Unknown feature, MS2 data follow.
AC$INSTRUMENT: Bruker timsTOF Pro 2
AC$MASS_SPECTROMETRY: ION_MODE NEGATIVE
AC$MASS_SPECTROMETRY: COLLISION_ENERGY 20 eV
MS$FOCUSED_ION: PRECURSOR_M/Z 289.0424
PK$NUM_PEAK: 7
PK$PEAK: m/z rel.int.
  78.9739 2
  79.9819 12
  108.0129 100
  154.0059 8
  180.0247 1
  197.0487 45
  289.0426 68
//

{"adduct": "[M-H]-", "formula": "C11H15ClN2O3S", "smiles": "N(CCNC(=O)c1ccc(Cl)cc1)S(=O)(=O)CC", "name": "4-chloro-N-(2-ethanesulfonamidoethyl)benzamide"}
